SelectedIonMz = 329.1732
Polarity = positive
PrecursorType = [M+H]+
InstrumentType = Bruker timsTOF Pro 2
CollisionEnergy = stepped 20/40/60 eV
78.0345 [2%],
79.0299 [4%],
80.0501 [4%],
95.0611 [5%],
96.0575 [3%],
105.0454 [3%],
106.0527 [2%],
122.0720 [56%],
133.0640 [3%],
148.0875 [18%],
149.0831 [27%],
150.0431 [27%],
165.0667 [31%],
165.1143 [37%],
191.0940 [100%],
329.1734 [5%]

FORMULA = C16H20N6O2
SMILES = COc1ncc(C)cc1NC(=O)N1CCN(c2ncccn2)CC1
